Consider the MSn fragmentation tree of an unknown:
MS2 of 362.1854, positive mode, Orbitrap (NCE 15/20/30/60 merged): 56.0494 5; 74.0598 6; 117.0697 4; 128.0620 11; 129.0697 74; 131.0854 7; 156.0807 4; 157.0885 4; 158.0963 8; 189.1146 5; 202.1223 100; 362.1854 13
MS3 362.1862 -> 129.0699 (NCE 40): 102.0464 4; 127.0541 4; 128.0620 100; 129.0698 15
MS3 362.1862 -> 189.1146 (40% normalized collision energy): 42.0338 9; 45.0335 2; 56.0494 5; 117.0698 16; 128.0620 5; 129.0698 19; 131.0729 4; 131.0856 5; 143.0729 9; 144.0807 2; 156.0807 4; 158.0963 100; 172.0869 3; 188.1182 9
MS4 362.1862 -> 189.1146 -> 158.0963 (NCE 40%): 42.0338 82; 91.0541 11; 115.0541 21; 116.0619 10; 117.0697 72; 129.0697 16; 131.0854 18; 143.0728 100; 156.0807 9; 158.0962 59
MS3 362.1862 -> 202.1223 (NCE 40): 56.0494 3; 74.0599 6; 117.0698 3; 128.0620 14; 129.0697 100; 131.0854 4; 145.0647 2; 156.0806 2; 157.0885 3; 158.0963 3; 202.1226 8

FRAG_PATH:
C22H24N3O2+ -(C12H15N3O2)-> C10H9+
C22H24N3O2+ -(C10H9N2O)-> C12H15NO+ -(CH3O)-> C11H12N+
C22H24N3O2+ -(C9H8N2O)-> C13H16NO+
adduct	[M+H]+
formula	C22H23N3O2
smiles	Cc1ccccc1-c1noc(CN2CCOC3(CCc4ccccc43)C2)n1
